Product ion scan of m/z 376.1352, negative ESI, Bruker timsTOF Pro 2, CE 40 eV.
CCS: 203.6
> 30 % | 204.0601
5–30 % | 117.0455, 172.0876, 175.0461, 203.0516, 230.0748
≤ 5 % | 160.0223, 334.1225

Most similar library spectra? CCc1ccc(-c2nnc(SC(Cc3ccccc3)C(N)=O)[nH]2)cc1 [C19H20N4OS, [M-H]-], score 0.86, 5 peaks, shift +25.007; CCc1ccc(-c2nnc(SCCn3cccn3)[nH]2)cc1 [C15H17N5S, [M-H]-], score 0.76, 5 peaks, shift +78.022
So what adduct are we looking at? [M-H]-
Elemental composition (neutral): C19H19N7S
Annotate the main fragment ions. 230.0748 C12H12N3S-; 204.0601 C10H10N3S-; 203.0516 C10H9N3S-
Name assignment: 5-(1-{[5-(4-ethylphenyl)-4H-1,2,4-triazol-3-yl]sulfanyl}ethyl)-1-phenyl-1H-1,2,3,4-tetrazole
Proposed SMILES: CCc1ccc(-c2nnc(SC(C)c3nnnn3-c3ccccc3)[nH]2)cc1
